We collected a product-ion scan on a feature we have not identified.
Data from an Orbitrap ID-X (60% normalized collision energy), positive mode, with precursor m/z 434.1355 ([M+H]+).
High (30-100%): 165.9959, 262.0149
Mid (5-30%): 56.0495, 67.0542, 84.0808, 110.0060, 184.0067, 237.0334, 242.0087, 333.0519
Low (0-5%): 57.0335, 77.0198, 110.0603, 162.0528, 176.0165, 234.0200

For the [M+H]+ case the neutral comes to 434.1355 - 1.0073 = 433.1282 Da.
Of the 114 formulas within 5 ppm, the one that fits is C18H22F3N3O4S (-0.2 ppm, RDBE 8).
Formulas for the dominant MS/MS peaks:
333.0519 C13H12F3N2O3S+, loss of C5H11NO
262.0149 C10H7F3NO2S+, loss of C8H16N2O2
84.0808 C5H10N+, loss of C13H13F3N2O4S; tetrahydropyridinium (piperidine type)
77.0198 C3H3F2+, loss of C15H20FN3O4S
67.0542 C5H7+, loss of C13H16F3N3O4S
56.0495 C3H6N+, loss of C15H17F3N2O4S
We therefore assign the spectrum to CCn1c(=O)c2c(C)c(C(=O)N3CCC(O)CC3)sc2n(CCC(F)(F)F)c1=O, a compound of formula C18H22F3N3O4S.
